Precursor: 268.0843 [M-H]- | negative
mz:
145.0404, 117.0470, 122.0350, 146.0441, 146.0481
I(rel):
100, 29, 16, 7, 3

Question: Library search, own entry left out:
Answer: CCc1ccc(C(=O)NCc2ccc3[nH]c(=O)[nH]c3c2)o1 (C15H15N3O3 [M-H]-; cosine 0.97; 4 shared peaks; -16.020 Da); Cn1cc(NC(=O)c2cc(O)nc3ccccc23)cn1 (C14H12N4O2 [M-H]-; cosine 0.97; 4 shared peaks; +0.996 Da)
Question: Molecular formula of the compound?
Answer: C13H11N5O2
Question: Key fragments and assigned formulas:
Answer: 145.0404 C8H5N2O-, 122.0350 C5H4N3O-, 117.0470 C7H5N2-
Question: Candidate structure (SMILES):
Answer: O=C(NCc1ccc2[nH]c(=O)[nH]c2c1)c1cnccn1
Question: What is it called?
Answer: N-[(2-oxo-2,3-dihydro-1H-1,3-benzodiazol-5-yl)methyl]pyrazine-2-carboxamide
Question: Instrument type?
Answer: Bruker timsTOF Pro 2
Question: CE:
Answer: 40 eV
Question: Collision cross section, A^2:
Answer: 169.9
